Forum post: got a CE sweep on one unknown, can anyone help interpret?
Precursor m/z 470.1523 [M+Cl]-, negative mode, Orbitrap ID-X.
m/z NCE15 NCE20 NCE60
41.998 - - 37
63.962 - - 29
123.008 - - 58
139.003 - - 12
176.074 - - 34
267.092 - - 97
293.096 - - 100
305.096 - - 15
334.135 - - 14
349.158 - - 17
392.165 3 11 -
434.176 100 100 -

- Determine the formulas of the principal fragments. 434.176 C21H28N3O5S-, 392.165 C19H26N3O4S-, 63.962 O2S-, 41.998 CNO-
- Top-ranked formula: C21H29N3O5S
- What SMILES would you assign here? C(C)c1noc(NC(C)=O)c1-c1ccc(OC)c(S(=O)(=O)NC2CCCCCC2)c1
- Chemical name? N-{4-[3-(CYCLOHEPTYLSULFAMOYL)-4-METHOXYPHENYL]-3-ETHYL-1,2-OXAZOL-5-YL}ACETAMIDE
